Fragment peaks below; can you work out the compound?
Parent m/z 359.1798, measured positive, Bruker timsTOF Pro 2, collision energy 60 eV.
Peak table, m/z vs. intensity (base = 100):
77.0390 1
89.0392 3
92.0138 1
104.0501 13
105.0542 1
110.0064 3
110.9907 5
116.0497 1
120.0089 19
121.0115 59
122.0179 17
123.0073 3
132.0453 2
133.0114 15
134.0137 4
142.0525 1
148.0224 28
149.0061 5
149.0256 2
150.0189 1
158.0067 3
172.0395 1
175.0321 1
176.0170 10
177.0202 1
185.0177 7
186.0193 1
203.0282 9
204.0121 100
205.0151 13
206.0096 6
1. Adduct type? [M+H]+
2. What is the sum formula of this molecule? C20H26N2O2S
3. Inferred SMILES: CC(C)CN(C(=O)c1ccc(-c2cccs2)[nH]c1=O)C1CCCCC1
4. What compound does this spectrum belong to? N-cyclohexyl-N-(2-methylpropyl)-2-oxo-6-(thiophen-2-yl)-1,2-dihydropyridine-3-carboxamide
